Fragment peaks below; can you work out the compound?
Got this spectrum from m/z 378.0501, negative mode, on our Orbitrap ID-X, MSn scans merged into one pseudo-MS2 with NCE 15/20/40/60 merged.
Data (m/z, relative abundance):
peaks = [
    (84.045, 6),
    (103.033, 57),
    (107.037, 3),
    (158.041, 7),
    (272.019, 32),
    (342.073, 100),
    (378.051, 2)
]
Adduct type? [M+Cl]-
Exact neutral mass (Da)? 343.0802
Which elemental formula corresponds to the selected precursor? C14H15ClF2N3O3S-
What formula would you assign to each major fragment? 342.073 C14H14F2N3O3S-, 272.019 C11H8F2NO3S-, 103.033 C3H7N2S-, 84.045 C4H6NO-
Interpret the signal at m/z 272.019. C11H8F2NO3S-
Which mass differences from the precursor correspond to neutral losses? ClH (hydrogen chloride) to 342.073
Based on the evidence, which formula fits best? C14H15F2N3O3S
What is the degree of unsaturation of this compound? 8
What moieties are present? amide, lactam, thioether, benzene ring
SMILES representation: CN=C1SC(CC(=O)Nc2ccc(OC(F)F)cc2)C(=O)N1C
